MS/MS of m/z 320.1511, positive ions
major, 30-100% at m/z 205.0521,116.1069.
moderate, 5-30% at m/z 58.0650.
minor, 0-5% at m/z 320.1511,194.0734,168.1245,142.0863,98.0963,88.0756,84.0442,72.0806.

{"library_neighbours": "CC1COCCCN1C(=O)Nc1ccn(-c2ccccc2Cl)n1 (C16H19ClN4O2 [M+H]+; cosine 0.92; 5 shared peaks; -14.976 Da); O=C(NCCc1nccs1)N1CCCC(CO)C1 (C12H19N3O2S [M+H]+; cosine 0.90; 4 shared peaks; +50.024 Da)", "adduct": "[M+H]+", "neutral_mass": "319.1445", "formula": "C15H18FN5O2", "smiles": "CC1COCCCN1C(=O)Nc1ccn(-c2ncccc2F)n1", "instrument": "Orbitrap ID-X", "collision_energy": "NCE 30%"}
